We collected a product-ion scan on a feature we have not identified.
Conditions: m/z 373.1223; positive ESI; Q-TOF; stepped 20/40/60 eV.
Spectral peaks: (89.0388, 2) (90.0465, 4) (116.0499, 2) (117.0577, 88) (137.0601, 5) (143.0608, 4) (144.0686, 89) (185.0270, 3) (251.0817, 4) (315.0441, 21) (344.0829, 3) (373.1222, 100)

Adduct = [M+H]+
Neutral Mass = 372.1144
Precursor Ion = C19H21N2O4S+
Fragments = 315.0441 C15H11N2O4S+, 144.0686 C9H8N2+, 137.0601 C8H9O2+
Formula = C19H20N2O4S
Rdbe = 11
Smiles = CCOc1ccc(OCC)c(S(=O)(=O)Nc2cnc3ccccc3c2)c1
